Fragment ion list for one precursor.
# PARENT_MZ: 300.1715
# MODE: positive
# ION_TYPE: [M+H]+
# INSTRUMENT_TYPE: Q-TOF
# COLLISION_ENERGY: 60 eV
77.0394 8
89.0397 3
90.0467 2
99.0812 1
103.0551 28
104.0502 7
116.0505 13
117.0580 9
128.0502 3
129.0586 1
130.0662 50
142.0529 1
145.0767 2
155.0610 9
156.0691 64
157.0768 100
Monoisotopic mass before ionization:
299.1634
Key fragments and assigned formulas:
157.0768 C10H9N2+, 156.0691 C10H8N2+, 155.0610 C10H7N2+, 104.0502 C7H6N+, 77.0394 C6H5+
What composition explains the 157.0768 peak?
C10H9N2+
Q: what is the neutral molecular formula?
C17H21N3O2
Sum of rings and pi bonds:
9
Which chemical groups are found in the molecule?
amide; benzene ring; imidazole
Annotation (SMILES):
CC1OCCCC1C(=O)NCc1nccn1-c1ccccc1
